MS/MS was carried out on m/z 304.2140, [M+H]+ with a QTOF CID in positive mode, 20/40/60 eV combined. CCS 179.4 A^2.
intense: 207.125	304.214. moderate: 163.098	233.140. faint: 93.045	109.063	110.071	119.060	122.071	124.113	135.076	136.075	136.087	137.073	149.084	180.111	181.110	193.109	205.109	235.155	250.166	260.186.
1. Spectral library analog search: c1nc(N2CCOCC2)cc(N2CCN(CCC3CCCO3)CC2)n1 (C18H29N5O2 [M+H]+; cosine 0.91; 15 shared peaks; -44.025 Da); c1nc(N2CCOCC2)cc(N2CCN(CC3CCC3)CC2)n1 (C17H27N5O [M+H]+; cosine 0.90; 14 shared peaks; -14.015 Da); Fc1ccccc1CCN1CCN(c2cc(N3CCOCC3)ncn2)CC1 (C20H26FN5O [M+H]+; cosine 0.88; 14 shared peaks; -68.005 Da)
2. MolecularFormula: C16H25N5O
3. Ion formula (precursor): C16H26N5O+
4. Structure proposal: c1nc(N2CCOCC2)cc(N2CCN(CC3CC3)CC2)n1
